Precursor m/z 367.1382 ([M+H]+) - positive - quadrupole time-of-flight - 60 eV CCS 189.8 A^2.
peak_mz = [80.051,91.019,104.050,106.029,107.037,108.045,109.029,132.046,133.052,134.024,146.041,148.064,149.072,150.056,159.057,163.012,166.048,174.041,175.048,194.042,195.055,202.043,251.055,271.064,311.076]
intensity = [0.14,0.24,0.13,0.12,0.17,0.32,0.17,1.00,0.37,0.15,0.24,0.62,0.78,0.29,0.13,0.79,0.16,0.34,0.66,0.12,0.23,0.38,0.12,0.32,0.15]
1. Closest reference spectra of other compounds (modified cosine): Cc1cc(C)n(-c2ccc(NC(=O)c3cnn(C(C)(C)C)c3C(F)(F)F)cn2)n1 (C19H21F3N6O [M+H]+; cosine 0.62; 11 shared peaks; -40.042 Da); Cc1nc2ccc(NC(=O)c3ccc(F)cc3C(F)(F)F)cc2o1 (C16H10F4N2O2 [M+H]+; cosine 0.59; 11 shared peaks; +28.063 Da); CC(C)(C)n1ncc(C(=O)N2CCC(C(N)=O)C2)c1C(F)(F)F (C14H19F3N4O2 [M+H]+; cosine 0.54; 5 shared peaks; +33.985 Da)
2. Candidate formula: C17H17F3N4O2
3. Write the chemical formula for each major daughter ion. 311.076 C13H10F3N4O2+, 271.064 C13H8FN4O2+, 175.048 C7H6F3N2+, 174.041 C7H5F3N2+, 163.012 C5H2F3N2O+
4. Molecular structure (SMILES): Cc1nc2cc(NC(=O)c3cnn(C(C)(C)C)c3C(F)(F)F)ccc2o1
